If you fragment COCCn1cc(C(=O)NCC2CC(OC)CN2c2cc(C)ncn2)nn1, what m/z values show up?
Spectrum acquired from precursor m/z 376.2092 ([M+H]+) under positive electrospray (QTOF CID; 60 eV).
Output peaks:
<mz>134.0726 174.1039 206.1302 122.0726 160.0883 150.0673 151.0760 147.0890 136.0878 94.0538 82.0658 148.0884 107.0619 249.1364 166.0985 93.0462 133.0770 162.1036 146.0736 80.0504</mz>
<intensity>100 47 29 27 21 10 9 8 8 7 7 7 7 6 6 6 5 5 5 4</intensity>
